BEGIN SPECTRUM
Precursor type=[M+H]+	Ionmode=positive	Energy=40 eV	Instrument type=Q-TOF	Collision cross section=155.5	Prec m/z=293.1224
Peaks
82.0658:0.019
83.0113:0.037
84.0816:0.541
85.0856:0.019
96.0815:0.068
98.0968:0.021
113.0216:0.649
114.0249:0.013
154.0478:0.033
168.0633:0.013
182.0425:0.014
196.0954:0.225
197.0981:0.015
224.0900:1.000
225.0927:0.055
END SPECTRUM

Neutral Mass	292.1147
Fragments	224.0900 C9H13F3NO2+; 196.0954 C8H13F3NO+; 113.0216 C3H4F3O+; 96.0815 C6H10N+; 84.0816 C5H10N+
Formula	C11H15F3N4O2
Groups	amide; pyrrolidine; trifluoromethyl
Smiles	O=C(COCC(F)(F)F)N1CCCC1Cn1ccnn1
